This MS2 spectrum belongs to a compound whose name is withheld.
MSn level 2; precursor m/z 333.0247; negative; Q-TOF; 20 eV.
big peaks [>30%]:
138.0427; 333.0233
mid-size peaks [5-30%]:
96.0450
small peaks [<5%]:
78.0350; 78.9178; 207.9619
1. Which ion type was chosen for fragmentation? [M-H]-
2. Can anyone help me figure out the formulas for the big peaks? 138.0427 C6H6N2O2-; 96.0450 C5H6NO-
3. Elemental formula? C15H15BrN2O2
4. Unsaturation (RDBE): 9
5. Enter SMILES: Cc1cc(CC(=O)NC2CCc3cc(Br)ccc32)no1
6. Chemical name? N-(5-bromo-2,3-dihydro-1H-inden-1-yl)-2-(5-methyl-1,2-oxazol-3-yl)acetamide
